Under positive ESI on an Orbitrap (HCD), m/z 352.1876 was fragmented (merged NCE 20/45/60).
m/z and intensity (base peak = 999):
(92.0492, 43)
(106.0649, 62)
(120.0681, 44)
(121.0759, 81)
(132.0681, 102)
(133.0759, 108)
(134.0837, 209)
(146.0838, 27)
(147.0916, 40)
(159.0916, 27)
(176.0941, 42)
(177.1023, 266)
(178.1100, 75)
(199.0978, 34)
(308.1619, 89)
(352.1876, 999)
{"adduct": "[M+H]+", "formula": "C18H21N7O", "smiles": "c1c(C)cnn1-c1cc(NCc2ccnc(N3CCOCC3)c2)ncn1"}
